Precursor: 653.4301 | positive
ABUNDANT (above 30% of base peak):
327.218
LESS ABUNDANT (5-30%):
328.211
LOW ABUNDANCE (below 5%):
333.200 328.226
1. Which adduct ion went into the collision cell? [2M+H]+
2. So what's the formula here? C19H26N4O
3. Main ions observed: 327.218 C19H27N4O+
4. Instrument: Bruker timsTOF Pro 2
5. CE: 20 eV
